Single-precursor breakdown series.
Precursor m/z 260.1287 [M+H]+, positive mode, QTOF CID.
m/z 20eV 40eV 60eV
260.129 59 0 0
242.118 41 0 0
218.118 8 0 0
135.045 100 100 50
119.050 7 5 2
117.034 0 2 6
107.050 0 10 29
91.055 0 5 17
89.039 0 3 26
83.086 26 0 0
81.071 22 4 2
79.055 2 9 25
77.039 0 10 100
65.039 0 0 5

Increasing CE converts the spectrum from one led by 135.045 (C8H7O2+) to one led by 77.039 (C6H5+).
{"fragments": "242.118 C15H16NO2+; 135.045 C8H7O2+; 107.050 C7H7O+; 91.055 C7H7+; 89.039 C7H5+; 83.086 C6H11+; 81.071 C6H9+; 79.055 C6H7+", "formula": "C15H17NO3", "smiles": "O=C(CC1C=CCC1)NCc1cccc(C(=O)O)c1"}
